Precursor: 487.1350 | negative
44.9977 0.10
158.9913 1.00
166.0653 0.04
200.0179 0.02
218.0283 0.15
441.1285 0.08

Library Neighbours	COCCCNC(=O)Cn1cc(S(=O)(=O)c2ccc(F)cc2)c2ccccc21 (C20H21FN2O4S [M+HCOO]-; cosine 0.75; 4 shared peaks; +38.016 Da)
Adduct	[M+HCOO]-
Formula	C23H23FN2O4S
Fragments	441.1285 C23H22FN2O4S-; 218.0283 C11H8NO2S-
Smiles	O=S(=O)(c1ccc(F)cc1)N(CCO)CC(O)Cn1c2ccccc2c2ccccc21
Instrument	Orbitrap ID-X
Collision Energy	NCE 20%
